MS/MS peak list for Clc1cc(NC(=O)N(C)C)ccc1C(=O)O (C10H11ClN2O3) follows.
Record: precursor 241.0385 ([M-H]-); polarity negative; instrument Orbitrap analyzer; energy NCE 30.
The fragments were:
above 30% of base peak: 151.990 [C7H3ClNO-]; 197.048 [C9H10ClN2O-]. 5-30%: 126.011 [C6H5ClN-]; 161.071 [C9H9N2O-]; 241.038 [C10H10ClN2O3-]. below 5%: 41.998 [CNO-]; 116.014 [C7H2NO-].
